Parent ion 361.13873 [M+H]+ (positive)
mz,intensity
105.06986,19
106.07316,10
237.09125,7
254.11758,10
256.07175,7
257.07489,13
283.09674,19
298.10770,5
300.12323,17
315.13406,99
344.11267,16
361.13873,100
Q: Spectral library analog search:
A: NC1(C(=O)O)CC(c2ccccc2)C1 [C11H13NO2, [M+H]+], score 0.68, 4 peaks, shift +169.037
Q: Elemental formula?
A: C18H20N2O6
Q: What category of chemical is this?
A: Carboxylic acids and derivatives / Amino acids, peptides, and analogues
Q: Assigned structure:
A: c1cc(O)c(-c2cc(CC(N)C(=O)O)ccc2O)cc1CC(N)C(=O)O
Q: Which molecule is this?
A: L,L-dityrosine
Q: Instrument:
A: Orbitrap ID-X
Q: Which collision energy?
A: NCE 15%
